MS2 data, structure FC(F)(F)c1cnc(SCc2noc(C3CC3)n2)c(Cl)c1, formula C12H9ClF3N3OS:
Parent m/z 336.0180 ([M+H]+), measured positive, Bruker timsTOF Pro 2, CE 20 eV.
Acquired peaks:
68.0505;74|124.0638;323|213.9707;752|
250.9660;206|267.9926;1000|268.9842;200|
336.0186;650
Ion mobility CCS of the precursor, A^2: 166.9
